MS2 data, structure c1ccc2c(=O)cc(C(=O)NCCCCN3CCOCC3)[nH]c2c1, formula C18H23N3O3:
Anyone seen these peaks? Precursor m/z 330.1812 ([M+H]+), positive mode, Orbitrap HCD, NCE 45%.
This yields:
55.054 (78), 72.081 (53), 73.065 (55), 142.122 (925), 144.045 (52), 162.055 (462), 171.055 (603), 190.050 (168), 201.066 (353), 225.103 (140), 243.113 (999), 330.183 (62)
